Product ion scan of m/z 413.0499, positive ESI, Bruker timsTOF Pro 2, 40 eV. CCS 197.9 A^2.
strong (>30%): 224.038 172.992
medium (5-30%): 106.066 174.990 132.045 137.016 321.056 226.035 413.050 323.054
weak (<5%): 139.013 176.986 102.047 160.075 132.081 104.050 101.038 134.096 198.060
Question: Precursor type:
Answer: [M+H]+
Question: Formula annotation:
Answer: C18H18Cl2N2O3S
Question: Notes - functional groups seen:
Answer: amide; aniline nitrogen; sulfonamide; benzene ring; aryl chloride
Question: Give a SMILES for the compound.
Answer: O=C(NCCc1ccc(Cl)cc1Cl)c1ccc(N2CCCS2(=O)=O)cc1
